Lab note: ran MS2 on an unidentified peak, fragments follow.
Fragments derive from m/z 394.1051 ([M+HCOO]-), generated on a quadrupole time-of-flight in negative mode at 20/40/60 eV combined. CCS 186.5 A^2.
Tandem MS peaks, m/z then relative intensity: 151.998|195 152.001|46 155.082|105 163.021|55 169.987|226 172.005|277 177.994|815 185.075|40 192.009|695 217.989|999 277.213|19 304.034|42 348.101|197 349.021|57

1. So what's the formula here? C14H18F3N3O2S
2. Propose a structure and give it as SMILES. CCNC(=O)CN(CC)C(=O)CSc1ccc(C(F)(F)F)cn1
